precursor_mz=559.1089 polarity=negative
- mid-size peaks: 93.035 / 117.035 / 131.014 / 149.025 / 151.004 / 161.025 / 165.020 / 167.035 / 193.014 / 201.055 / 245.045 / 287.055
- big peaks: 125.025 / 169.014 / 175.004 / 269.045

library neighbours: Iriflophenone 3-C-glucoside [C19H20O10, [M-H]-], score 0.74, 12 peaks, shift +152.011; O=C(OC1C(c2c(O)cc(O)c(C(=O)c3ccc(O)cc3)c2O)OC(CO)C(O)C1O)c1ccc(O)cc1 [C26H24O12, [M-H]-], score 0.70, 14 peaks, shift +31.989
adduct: [M-H]-
neutral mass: 560.1166
candidate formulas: C26H24O14 (-0.8 ppm), C15H26ClFN10O6S2 (+2.0 ppm), C30H21N6O2PS (-4.0 ppm); 407 CHNOPSFCl formulas within 5 ppm
formula: C26H24O14
rdbe: 15
smiles: O=C(OC1C(c2c(O)cc(O)c(C(=O)c3ccc(O)cc3)c2O)OC(CO)C(O)C1O)c1cc(O)c(O)c(O)c1
instrument: Orbitrap ID-X
collision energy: NCE 60
